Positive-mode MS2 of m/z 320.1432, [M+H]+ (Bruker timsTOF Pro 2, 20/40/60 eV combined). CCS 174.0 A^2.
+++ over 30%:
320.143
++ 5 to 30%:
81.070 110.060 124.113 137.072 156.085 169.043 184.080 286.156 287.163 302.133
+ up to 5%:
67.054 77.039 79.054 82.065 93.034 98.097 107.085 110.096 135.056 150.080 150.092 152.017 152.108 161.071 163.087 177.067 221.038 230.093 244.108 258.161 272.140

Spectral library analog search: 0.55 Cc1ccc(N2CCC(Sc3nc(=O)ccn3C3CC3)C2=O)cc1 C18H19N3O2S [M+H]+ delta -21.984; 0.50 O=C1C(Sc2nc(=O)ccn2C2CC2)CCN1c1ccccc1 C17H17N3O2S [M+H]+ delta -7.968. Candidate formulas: C14H15F2N7 (+0.7 ppm), C16H21N3O2S (+1.5 ppm), C13H25ClF3NS (+3.4 ppm), C8H20ClF2N7O2 (+7.6 ppm); 42 CHNOPSFCl formulas within 10 ppm. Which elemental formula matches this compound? C16H21N3O2S. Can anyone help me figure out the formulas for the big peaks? 302.133 C16H20N3OS+, 169.043 C7H9N2OS+, 156.085 C8H14NS+, 137.072 C7H9N2O+, 81.070 C6H9+. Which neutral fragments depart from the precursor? H2O (water) to 302.133. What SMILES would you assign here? O=C1NC2CCCCC2CC1Sc1nc(O)cc(C2CC2)n1.
